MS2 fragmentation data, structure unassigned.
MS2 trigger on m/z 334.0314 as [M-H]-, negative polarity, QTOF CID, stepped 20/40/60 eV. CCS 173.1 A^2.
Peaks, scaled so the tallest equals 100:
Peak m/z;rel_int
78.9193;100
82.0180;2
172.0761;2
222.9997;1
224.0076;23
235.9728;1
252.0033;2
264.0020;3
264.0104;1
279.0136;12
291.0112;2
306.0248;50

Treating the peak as [M-H]- leaves a neutral of 334.0314 + 1.0073 = 335.0387 Da.
The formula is C13H14BrN5O (+1.5 ppm, RDBE 9).
So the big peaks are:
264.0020 C12H11BrNO-, loss of CH2N4
224.0076 C10H11BrN-, loss of C3H2N4O
78.9193 Br-, loss of C13H13N5O; bromide
Which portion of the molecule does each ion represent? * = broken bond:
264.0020 *CC(=O)N1CCc2c(Br)cc(C)cc2C1
224.0076 *N1CCc2c(Br)cc(C)cc2C1
Compound: Cc1cc(Br)c2c(c1)CN(C(=O)Cn1cnnn1)CC2; Formula: C13H14BrN5O
